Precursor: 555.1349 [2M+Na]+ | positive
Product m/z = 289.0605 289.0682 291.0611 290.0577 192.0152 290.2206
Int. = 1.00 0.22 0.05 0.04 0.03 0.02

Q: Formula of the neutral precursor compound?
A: C12H14N2O3S
Q: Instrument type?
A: Bruker timsTOF Pro 2
Q: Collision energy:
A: 20 eV
Q: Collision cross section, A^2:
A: 221.2
